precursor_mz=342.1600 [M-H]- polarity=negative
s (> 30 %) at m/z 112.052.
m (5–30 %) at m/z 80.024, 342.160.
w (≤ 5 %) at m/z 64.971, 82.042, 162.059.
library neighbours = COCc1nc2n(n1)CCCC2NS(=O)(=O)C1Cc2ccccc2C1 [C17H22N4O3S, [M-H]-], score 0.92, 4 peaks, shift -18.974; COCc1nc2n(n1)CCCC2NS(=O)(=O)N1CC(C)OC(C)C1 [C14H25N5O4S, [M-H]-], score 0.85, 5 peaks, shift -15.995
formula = C14H25N5O3S
fragments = 112.052 C4H6N3O-; 82.042 C3H4N3-; 80.024 C3H2N3-
smiles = C1CCn2nc(COC)nc2C1NS(=O)(=O)N1CCCCCC1
instrument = Bruker timsTOF Pro 2
collision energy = 40 eV
ccs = 181.0
